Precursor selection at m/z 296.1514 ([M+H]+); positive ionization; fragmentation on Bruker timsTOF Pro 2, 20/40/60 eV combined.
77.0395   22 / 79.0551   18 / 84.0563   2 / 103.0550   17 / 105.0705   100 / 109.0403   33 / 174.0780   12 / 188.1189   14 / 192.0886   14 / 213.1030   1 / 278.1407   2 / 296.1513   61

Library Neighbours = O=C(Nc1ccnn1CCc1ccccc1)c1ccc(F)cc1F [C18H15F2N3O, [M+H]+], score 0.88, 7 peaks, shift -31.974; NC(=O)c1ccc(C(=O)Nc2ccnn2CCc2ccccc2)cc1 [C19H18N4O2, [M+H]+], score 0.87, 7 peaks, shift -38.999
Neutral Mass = 295.1433
Candidate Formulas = C16H17N5O (+2.8 ppm), C8H18F5N5O (+3.3 ppm), C10H19F2N5O3 (-5.0 ppm); 20 CHNOPSFCl formulas within 10 ppm
Formula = C16H17N5O
Precursor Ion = C16H18N5O+
Fragments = 109.0403 C5H5N2O+; 105.0705 C8H9+; 103.0550 C8H7+; 79.0551 C6H7+; 77.0395 C6H5+
Smiles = Cc1cc(C(=O)Nc2ccnn2CCc2ccccc2)[nH]n1
